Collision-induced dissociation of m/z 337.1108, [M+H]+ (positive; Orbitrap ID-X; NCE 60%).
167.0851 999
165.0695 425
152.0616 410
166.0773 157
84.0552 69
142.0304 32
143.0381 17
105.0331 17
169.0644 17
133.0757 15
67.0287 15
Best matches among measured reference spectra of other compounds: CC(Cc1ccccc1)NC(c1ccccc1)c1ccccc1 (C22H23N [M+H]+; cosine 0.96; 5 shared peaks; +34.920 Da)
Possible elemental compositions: C15H14F2N4O3 (+0.4 ppm), C11H19F3O8 (+1.0 ppm), C18H16N4OS (-2.9 ppm), C18H22ClO2P (-3.2 ppm); 40 CHNOPSFCl formulas within 5 ppm
Empirical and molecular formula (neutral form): C18H16N4OS
Assign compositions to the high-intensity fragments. 167.0851 C13H11+, 166.0773 C13H10+, 165.0695 C13H9+
Translate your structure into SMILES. Nc1cc(N)nc(SC(C(=O)c2ccccc2)c2ccccc2)n1
